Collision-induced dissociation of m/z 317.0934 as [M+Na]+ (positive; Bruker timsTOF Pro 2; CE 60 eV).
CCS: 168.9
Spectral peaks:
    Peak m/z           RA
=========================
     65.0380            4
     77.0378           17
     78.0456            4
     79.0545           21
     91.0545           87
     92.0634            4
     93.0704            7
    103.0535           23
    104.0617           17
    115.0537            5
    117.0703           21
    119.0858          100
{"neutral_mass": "294.1038", "precursor_ion": "C14H18N2NaO3S+", "fragments": "119.0858 C9H11+, 117.0703 C9H9+, 104.0617 C8H8+, 103.0535 C8H7+, 91.0545 C7H7+", "diagnostic_ions": "91.0545 = benzyl/tropylium, 77.0378 = phenyl", "formula": "C14H18N2O3S", "rdbe": "7", "groups": "benzene ring", "smiles": "Cc1ccc(C)c(CS(=O)(=O)C(C)c2nnc(C)o2)c1"}
